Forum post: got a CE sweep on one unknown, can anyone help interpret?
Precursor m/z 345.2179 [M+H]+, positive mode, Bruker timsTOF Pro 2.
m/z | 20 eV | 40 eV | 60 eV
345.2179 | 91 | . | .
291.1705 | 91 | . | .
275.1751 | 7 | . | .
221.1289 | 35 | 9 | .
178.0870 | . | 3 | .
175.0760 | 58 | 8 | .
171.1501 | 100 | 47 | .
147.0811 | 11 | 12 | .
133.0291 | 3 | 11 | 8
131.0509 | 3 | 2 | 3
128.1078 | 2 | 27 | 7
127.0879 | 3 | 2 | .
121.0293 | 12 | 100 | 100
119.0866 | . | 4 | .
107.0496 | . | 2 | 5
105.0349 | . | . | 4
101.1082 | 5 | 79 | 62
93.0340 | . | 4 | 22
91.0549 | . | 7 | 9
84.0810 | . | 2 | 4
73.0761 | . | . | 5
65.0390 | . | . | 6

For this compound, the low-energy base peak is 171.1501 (C9H19N2O+) and the high-energy base peak is 121.0293 (C7H5O2+).
Peak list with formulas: 291.1705 C16H23N2O3+, 221.1289 C12H17N2O2+, 175.0760 C11H11O2+, 171.1501 C9H19N2O+, 147.0811 C10H11O+, 133.0291 C8H5O2+, 128.1078 C7H14NO+, 121.0293 C7H5O2+
So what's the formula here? C20H28N2O3
Canonical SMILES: N1(C(=O)C(C)C)CCCN(C(=O)c2ccccc2OCC2CC2)CC1
